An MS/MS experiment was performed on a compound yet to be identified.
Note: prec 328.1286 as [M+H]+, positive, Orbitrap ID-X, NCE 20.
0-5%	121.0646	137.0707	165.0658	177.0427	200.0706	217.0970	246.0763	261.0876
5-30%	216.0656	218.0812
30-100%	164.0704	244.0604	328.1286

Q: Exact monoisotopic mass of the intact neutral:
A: 327.1219
Q: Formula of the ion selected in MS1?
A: C17H18N3O4+
Q: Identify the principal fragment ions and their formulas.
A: 218.0812 C12H12NO3+, 216.0656 C12H10NO3+, 165.0658 C8H9N2O2+, 164.0704 C9H10NO2+
Q: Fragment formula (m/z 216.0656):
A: C12H10NO3+
Q: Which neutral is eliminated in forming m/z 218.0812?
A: C5H6N2O
Q: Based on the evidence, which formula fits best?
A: C17H17N3O4
Q: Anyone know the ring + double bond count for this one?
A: 11
Q: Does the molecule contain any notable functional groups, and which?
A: lactam, benzene ring
Q: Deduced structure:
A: O=C1CC(c2nc(C3CC3)no2)CN1c1ccc2c(c1)OCCO2
Q: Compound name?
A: 4-(3-cyclopropyl-1,2,4-oxadiazol-5-yl)-1-(2,3-dihydro-1,4-benzodioxin-6-yl)pyrrolidin-2-one
